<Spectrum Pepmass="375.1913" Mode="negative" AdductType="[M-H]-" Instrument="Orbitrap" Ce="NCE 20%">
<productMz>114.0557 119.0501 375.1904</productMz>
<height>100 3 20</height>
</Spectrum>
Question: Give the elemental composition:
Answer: C20H28N2O5
Question: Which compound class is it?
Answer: Amino acids, peptides, and analogues
Question: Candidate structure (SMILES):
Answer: CC(C)C(C(=O)N1CCCC1C(=O)O)N(C)C(=O)C(O)Cc1ccccc1
